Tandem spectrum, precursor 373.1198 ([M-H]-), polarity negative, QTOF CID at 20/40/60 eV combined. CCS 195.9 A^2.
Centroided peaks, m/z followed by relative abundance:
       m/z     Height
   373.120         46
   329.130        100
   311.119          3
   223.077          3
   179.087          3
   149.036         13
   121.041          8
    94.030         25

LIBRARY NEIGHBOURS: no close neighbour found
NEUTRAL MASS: 374.1267
FORMULA: C22H18N2O4
FRAGMENTS: 329.130 C21H17N2O2-; 179.087 C14H11-; 149.036 C7H5N2O2-; 121.041 C6H5N2O-; 94.030 C5H4NO-
SMILES: O=C(NCc1cccc(=O)[nH]1)c1ccc2c(c1)CC(c1ccccc1)OC2=O
